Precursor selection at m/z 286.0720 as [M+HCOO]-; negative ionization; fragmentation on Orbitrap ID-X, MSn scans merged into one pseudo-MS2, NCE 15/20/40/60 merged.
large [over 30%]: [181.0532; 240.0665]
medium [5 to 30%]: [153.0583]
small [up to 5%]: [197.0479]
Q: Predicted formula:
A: C14H11NO3
Q: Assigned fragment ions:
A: 240.0665 C14H10NO3-, 181.0532 C12H7NO-, 153.0583 C11H7N-
Q: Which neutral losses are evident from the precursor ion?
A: CH2O2 (formic acid from the adduct) to 240.0665
Q: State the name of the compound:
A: Clausine E
Q: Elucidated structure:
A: COC(=O)c1cc(O)c2[nH]c3ccccc3c2c1
